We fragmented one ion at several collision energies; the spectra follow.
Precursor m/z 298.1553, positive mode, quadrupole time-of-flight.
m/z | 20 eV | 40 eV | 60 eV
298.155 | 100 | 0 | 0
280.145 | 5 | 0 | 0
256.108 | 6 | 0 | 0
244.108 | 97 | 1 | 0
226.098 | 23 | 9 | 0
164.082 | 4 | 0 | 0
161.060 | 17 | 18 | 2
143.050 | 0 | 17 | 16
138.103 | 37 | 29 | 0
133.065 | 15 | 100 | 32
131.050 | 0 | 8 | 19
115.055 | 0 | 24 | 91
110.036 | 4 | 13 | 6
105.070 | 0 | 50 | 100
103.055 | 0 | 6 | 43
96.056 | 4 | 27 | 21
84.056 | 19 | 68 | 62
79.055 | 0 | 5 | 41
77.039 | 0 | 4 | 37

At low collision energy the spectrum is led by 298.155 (C17H20N3O2+); at high energy, 105.070 (C8H9+) takes over.
Adduct: [M+H]+
Formula: C17H19N3O2
Smiles: O=C(Nc1ccnn1C1CCC1)C1CC1c1cccc(O)c1
